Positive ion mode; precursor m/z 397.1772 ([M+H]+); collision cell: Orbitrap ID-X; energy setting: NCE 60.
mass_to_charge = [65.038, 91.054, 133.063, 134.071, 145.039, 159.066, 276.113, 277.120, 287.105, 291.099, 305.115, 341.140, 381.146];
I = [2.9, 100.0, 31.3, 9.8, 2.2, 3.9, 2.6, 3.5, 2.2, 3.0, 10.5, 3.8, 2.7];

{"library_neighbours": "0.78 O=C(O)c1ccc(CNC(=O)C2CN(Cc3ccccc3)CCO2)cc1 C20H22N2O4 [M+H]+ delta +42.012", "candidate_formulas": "C23H20N6O (+0.2 ppm), C10H27F2N6O6P (+0.4 ppm), C15H29F4O5P (+2.7 ppm), C14H25F5N2O5 (+3.9 ppm); 55 CHNOPSFCl formulas within 5 ppm", "formula": "C23H20N6O", "fragments": "305.115 C16H13N6O+, 277.120 C15H13N6+, 134.071 C7H8N3+, 133.063 C7H7N3+, 91.054 C7H7+", "neutral_losses": "C7H8 (toluene) to 305.115", "class": "Organoheterocyclic compounds > Diazanaphthalenes > Benzodiazines", "smiles": "COc1cccc2c(NCc3ccccc3)nc(-n3c(N)nc4ccccc43)nc12"}
